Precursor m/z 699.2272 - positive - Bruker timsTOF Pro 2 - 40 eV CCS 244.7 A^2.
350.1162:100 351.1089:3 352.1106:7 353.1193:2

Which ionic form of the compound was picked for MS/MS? [2M+H]+. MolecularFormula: C16H19N3O4S. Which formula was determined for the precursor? C32H39N6O8S2+.
